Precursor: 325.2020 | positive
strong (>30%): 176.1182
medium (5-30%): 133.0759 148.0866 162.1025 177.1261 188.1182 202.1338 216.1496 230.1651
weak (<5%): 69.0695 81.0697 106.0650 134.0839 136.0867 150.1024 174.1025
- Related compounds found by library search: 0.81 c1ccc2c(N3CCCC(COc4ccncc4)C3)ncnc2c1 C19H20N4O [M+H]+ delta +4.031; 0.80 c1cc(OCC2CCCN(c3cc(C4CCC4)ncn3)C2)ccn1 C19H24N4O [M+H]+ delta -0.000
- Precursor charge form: [M+H]+
- Candidate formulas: C15H29FO6 (-0.3 ppm), C19H24N4O (-0.9 ppm), C11H28N6O3S (+1.1 ppm), C16H33FOS2 (-3.0 ppm), C16H30F2O2S (+3.9 ppm); 12 CHNOPSFCl formulas within 5 ppm
- Formula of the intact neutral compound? C19H24N4O
- Annotated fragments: 230.1651 C14H20N3+; 216.1496 C13H18N3+; 176.1182 C10H14N3+; 162.1025 C9H12N3+; 148.0866 C8H10N3+
- Write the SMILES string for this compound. C1CCc2c1nc(C)nc2N1CCCC(COc2ccncc2)C1
- Instrument: Orbitrap ID-X
- Which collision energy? 60% (normalized)
